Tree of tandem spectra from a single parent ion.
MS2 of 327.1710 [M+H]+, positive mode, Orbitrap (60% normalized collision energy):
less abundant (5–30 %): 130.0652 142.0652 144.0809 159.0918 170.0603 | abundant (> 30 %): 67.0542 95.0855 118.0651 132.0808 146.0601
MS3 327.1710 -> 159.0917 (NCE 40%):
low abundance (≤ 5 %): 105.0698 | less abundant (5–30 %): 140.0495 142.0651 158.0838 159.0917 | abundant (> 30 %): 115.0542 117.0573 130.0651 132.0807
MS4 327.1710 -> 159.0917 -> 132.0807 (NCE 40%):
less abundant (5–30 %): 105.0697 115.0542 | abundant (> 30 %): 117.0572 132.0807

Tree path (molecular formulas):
C19H23N2O3+ -(C9H12O3)-> C10H11N2+ -(CHN)-> C9H10N+
Q: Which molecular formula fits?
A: C19H22N2O3
Q: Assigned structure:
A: O=C(CC1=CCCCC1)NC(Cc1c[nH]c2ccccc12)C(=O)O
